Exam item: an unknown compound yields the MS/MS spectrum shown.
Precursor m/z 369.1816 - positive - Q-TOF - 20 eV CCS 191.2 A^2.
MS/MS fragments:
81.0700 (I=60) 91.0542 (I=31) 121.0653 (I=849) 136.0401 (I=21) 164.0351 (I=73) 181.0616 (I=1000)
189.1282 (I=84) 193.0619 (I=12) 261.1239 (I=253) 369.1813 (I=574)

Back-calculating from [M+H]+, 369.1816 - 1.0073 yields a neutral mass of 368.1743 Da.
Got 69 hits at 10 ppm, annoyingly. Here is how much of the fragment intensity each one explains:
C14H24N8O2S +0.1 ppm, 100%
C18H25FN2O5 -1.2 ppm, 100%
C21H24N2O4 +1.9 ppm, 100%
Result: C21H24N2O4 (+1.9 ppm, RDBE 11). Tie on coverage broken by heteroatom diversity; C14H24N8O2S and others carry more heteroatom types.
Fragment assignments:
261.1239 C14H17N2O3+, loss of C7H8O
189.1282 C13H17O+, loss of C8H8N2O3
181.0616 C8H9N2O3+, loss of C13H16O
164.0351 C8H6NO3+, loss of C13H19NO
121.0653 C8H9O+, loss of C13H16N2O3
91.0542 C7H7+, loss of C14H18N2O4
81.0700 C6H9+, loss of C15H16N2O4
Substructures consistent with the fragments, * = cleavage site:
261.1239 *C1(CNC(=O)c2ccc(C(=O)OC)cn2)CCCC1
189.1282 *CC1(c2ccccc2OC)CCCC1
181.0616 *NC(=O)c1ccc(C(=O)OC)cn1
164.0351 *C(=O)c1ccc(C(=O)OC)cn1
Verdict: methyl 6-({[1-(2-methoxyphenyl)cyclopentyl]methyl}carbamoyl)pyridine-3-carboxylate, formula C21H24N2O4, SMILES COC(=O)c1ccc(C(=O)NCC2(c3ccccc3OC)CCCC2)nc1.
